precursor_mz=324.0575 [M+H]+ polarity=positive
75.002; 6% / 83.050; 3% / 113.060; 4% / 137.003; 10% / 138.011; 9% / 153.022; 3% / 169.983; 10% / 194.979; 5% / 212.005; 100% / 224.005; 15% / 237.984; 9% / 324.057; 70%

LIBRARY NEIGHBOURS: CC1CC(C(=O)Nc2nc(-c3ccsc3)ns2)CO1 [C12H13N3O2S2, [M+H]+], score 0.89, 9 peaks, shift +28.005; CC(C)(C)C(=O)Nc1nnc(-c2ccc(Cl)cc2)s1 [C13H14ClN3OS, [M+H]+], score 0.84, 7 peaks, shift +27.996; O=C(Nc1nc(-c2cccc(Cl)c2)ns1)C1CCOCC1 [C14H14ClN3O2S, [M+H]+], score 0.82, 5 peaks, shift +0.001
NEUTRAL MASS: 323.0495
CANDIDATE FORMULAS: C11H9N5O7 (+0.1 ppm), C14H14ClN3O2S (+2.2 ppm), C12H16ClFNO4P (+3.9 ppm), C8H19Cl2N3O4S (+8.9 ppm); 87 CHNOPSFCl formulas within 10 ppm
FORMULA: C14H14ClN3O2S
FRAGMENTS: 237.984 C9H5ClN3OS+; 224.005 C9H7ClN3S+; 212.005 C8H7ClN3S+
SMILES: c1(Cl)ccccc1-c1nnc(NC(=O)C2COC(C)C2)s1
INSTRUMENT: Bruker timsTOF Pro 2
COLLISION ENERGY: stepped 20/40/60 eV
CCS: 171.1
